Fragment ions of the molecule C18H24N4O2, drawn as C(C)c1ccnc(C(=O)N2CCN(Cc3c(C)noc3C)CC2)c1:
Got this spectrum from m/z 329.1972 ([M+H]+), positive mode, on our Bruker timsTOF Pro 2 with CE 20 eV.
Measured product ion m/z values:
329.1978  10; 220.1451  100; 218.1298  3; 202.1342  2; 177.1027  11; 110.0605  27
CCS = 179.9
